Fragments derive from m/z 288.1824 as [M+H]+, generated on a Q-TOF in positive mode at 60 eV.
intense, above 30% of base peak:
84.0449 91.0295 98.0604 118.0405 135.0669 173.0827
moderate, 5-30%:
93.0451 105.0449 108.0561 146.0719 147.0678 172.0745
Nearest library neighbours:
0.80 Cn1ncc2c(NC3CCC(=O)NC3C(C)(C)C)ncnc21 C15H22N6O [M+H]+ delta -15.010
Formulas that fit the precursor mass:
C15H21N5O (+1.8 ppm), C9H23F2N5O3 (-6.2 ppm), C10H21F4N5 (+6.3 ppm), C12H25N5OS (-10.0 ppm); 10 CHNOPSFCl formulas within 10 ppm
Proposed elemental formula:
C15H21N5O
Which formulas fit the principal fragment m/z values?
173.0827 C9H9N4+, 146.0719 C8H8N3+, 135.0669 C6H7N4+, 118.0405 C6H4N3+, 98.0604 C5H8NO+, 93.0451 C5H5N2+, 91.0295 C5H3N2+, 84.0449 C4H6NO+
Proposed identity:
2-{[(2S,3R)-2-tert-butyl-6-oxopiperidin-3-yl]amino}-6-methylpyrimidine-4-carbonitrile
Elucidated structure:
Cc1cc(C#N)nc(NC2CCC(=O)NC2C(C)(C)C)n1
